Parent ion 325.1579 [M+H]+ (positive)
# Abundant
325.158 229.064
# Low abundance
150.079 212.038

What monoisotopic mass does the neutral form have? 324.1508. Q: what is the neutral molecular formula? C16H24N2O3S. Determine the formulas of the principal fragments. 229.064 C9H13N2O3S+, 150.079 C8H10N2O+. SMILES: CN(c1ccc(C(=O)NC2CCCCCC2)cc1)S(C)(=O)=O. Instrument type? Orbitrap ID-X. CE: 20% (normalized).
